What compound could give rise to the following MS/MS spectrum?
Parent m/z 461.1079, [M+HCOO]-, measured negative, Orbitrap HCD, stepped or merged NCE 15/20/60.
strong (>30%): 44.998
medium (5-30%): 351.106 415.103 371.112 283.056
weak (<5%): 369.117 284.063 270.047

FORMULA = C20H15F3N4O3
SMILES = C1C2C(N)C2CN1c1nc2c(cc1F)c(=O)c(C(=O)O)cn2-c1ccc(F)cc1F
NAME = Trovafloxacin
